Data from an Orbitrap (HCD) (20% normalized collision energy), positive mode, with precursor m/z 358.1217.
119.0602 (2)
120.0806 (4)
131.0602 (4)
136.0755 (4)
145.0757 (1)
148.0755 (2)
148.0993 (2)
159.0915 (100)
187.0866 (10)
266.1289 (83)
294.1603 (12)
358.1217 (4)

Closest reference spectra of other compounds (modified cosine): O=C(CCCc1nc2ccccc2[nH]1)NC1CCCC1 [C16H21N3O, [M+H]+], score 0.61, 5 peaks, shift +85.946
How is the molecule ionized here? [M+H]+
Molecular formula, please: C18H19N3O3S
Losses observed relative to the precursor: O2S (sulfur dioxide) to 294.1603
Resolved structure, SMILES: CN(C(=O)CN1c2ccccc2N(C2CC2)S1(=O)=O)c1ccccc1
